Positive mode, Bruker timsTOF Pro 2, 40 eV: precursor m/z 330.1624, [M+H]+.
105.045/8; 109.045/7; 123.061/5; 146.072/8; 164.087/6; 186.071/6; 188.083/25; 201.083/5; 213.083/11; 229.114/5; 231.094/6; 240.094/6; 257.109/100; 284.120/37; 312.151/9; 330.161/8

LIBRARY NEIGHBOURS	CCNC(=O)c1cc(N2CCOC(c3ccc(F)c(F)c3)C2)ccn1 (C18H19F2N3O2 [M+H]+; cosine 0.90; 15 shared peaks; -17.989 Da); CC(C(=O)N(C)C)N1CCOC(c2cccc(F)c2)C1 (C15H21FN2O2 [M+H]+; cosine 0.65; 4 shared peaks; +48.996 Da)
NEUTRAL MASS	329.1540
FORMULA	C18H20FN3O2
FRAGMENTS	312.151 C18H19FN3O+; 284.120 C16H15FN3O+; 257.109 C15H14FN2O+; 213.083 C13H10FN2+; 105.045 C6H5N2+
NEUTRAL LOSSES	H2O (water) to 312.151
SMILES	c1(N2CCOC(c3ccc(F)cc3)C2)ccnc(C(=O)NCC)c1
